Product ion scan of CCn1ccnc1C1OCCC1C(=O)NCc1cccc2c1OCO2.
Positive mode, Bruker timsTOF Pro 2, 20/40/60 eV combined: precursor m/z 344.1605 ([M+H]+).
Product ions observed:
mz[77.040]=4, mz[82.053]=2, mz[109.077]=2, mz[119.061]=3, mz[121.077]=15, mz[123.056]=3, mz[125.072]=5, mz[135.045]=27, mz[135.093]=2, mz[136.100]=5, mz[137.108]=12, mz[149.108]=10, mz[167.119]=52, mz[193.098]=37, mz[344.161]=100
